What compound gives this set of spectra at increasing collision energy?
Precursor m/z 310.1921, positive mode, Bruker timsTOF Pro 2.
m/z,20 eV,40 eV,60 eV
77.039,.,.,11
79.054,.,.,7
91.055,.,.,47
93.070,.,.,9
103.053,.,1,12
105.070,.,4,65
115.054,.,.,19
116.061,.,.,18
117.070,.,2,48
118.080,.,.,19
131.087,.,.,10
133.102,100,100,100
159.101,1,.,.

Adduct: [M+H]+
Fragments: 133.102 C10H13+, 117.070 C9H9+, 116.061 C9H8+, 115.054 C9H7+, 105.070 C8H9+, 103.053 C8H7+, 91.055 C7H7+, 77.039 C6H5+
Formula: C19H23N3O
Smiles: CCc1nn(Cc2c(C)cc(C)cc2C)c(=O)c(C#N)c1CC
Name: 5,6-diethyl-3-oxo-2-[(2,4,6-trimethylphenyl)methyl]-2,3-dihydropyridazine-4-carbonitrile
